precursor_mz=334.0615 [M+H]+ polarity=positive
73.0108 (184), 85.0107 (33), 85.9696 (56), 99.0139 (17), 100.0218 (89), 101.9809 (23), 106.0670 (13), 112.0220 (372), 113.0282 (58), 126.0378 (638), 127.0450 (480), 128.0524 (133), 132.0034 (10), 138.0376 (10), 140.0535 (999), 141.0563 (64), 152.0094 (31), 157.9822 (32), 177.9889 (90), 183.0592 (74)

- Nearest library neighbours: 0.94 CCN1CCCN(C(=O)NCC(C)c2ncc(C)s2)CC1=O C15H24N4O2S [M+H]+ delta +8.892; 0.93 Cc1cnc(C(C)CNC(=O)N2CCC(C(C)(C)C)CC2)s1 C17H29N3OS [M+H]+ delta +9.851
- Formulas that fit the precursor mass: C9H10F2N7O3P (-2.6 ppm), C11H13F2N5OS2 (+3.8 ppm), C9H17ClFN3O5S (-5.8 ppm), C13H14ClF2N3OS (+8.4 ppm), C16H5F2N7 (-9.7 ppm); 88 CHNOPSFCl formulas within 10 ppm
- Which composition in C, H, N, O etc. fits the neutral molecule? C11H13F2N5OS2
- Candidate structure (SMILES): Cc1cnc(C(C)CNC(=O)Nc2nnc(C(F)F)s2)s1
- MS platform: Bruker timsTOF Pro 2
- CE: 60 eV
